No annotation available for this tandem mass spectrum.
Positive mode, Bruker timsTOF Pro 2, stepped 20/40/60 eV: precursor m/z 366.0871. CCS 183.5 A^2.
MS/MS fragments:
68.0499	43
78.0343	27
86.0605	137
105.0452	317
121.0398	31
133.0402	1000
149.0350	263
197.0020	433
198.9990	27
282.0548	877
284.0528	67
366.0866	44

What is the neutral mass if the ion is [M+H]+? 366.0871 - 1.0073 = 365.0798 Da.
Of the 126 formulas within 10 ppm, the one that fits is C14H15N5O5S (+1.2 ppm, RDBE 10).
Fragment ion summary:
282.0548 C11H12N3O4S+, loss of C3H4N2O
197.0020 C7H5N2O3S+, loss of C7H11N3O2
149.0350 C7H5N2O2+, loss of C7H11N3O3S
133.0402 C7H5N2O+, loss of C7H11N3O4S
105.0452 C6H5N2+, loss of C8H11N3O5S
Substructures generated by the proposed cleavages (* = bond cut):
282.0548 *C1CC(O)CN1S(=O)(=O)c1ccc2[nH]c(=O)[nH]c2c1
197.0020 *S(=O)(=O)c1ccc2[nH]c(=O)[nH]c2c1
133.0402 *c1ccc2[nH]c(=O)[nH]c2c1
With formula C14H15N5O5S, the structure that explains the spectrum is Cc1noc(C2CC(O)CN2S(=O)(=O)c2ccc3[nH]c(=O)[nH]c3c2)n1.
